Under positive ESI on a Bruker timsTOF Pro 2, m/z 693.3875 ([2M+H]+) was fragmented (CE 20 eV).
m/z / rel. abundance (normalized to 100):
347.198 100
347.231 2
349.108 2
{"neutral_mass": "346.1906", "formula": "C20H22N6", "rdbe": "13"}
